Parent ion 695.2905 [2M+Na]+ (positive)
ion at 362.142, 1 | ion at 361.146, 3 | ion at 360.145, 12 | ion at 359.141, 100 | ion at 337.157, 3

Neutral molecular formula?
C17H24N2O3S
MS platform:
Bruker timsTOF Pro 2
CE:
40 eV
Collision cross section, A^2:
246.7
